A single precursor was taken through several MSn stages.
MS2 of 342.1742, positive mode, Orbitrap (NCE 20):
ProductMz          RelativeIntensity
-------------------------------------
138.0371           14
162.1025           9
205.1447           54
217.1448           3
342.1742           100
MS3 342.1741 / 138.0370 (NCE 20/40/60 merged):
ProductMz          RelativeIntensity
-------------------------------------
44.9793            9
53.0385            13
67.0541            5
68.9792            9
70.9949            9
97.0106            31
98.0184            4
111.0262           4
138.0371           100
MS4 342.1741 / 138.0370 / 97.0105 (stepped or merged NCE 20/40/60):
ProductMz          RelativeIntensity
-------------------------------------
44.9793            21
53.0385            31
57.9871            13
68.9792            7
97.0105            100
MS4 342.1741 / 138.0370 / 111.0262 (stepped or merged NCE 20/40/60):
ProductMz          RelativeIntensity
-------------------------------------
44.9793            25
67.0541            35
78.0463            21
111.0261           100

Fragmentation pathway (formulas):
C18H24N5S+, minus C11H16N4 gives C7H8NS+, minus C2H3N gives C5H5S+
C18H24N5S+, minus C11H16N4 gives C7H8NS+, minus CHN gives C6H7S+
Adduct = [M+H]+
Formula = C18H23N5S
Smiles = c12sc(CN3CCN(c4ccc(C5CC5)nn4)CC3)nc1CCC2
